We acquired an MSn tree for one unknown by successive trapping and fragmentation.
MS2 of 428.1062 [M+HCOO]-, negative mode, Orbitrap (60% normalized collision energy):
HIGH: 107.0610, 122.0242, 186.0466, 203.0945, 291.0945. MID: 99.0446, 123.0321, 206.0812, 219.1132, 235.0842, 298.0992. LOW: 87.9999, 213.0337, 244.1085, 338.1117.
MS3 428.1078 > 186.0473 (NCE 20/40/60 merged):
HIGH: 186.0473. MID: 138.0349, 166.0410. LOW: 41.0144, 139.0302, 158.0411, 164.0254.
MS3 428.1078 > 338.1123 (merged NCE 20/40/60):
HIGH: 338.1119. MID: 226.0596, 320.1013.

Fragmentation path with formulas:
C18H17F3N3O6- -(C2H2O4)-> C16H15F3N3O2-
Q: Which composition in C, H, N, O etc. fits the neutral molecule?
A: C17H16F3N3O4
Q: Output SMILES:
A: O=C(O)c1cnn(-c2cccc(NC(=O)C3CCCOC3)c2)c1C(F)(F)F
